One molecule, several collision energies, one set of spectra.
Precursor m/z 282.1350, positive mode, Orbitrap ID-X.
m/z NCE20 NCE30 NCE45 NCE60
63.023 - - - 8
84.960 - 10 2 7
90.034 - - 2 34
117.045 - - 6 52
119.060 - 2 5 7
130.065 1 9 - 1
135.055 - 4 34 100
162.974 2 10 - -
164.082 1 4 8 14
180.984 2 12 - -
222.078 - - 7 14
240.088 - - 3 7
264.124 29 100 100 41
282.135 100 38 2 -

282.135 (C15H16N5O+) is most intense at low collision energy but is overtaken by 135.055 (C7H7N2O+) at high collision energy.
- Name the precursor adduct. [M+H]+
- Top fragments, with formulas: 264.124 C15H14N5+; 222.078 C12H8N5+; 164.082 C8H10N3O+; 135.055 C7H7N2O+; 117.045 C7H5N2+; 90.034 C6H4N+
- What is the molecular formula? C15H15N5O
- Please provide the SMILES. Cc1nc(C(=O)Nc2cc3n(n2)CCCC3)ccc1C#N
